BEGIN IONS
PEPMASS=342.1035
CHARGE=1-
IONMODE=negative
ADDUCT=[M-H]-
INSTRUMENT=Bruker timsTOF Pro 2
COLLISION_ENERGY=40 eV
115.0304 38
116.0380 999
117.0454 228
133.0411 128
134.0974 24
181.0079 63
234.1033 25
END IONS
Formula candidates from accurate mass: C16H14F5N3 (0.0 ppm), C16H17N5O2S (+1.4 ppm), C18H18ClN3O2 (+5.9 ppm), C13H23F2NO3S2 (+5.9 ppm), C13H18F5N3S (-9.9 ppm); 71 CHNOPSFCl formulas within 10 ppm. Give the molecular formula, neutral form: C16H17N5O2S. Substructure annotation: aniline nitrogen; sulfonamide; benzene ring. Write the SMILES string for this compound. c1ccc(C)c(NS(=O)(=O)c2cccc(-n3cnnn3)c2)c1CC.
